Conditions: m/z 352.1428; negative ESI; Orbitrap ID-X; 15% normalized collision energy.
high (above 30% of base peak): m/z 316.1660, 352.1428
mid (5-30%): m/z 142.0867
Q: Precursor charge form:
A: [M+Cl]-
Q: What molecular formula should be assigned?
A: C17H23N3O3
Q: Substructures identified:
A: alcohol; urea; benzene ring
Q: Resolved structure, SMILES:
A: Cc1noc(-c2ccccc2)c1NC(=O)NC(C)(C)C(C)(C)O
